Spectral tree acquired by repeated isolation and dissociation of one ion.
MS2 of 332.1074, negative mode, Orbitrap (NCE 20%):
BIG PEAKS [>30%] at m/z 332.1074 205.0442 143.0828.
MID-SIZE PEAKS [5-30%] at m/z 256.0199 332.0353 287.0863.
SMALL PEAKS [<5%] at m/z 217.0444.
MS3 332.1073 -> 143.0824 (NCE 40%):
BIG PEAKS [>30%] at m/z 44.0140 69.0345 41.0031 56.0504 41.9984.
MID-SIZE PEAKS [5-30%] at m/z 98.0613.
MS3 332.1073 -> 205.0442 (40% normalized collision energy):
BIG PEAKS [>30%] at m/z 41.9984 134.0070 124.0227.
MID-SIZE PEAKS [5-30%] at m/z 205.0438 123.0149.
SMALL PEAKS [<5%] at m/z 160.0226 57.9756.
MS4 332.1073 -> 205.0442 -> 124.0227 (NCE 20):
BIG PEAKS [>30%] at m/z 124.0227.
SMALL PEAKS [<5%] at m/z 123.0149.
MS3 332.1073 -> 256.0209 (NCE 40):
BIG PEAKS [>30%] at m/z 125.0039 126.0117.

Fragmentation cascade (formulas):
C16H18N3O3S- -(C10H7NOS)-> C6H11N2O2-
C16H18N3O3S- -(C6H9NO2)-> C10H9N2OS-
{"adduct": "[M-H]-", "formula": "C16H19N3O3S", "smiles": "NC(=O)C1(O)CCN(C(=O)CCc2nc3ccccc3s2)CC1"}
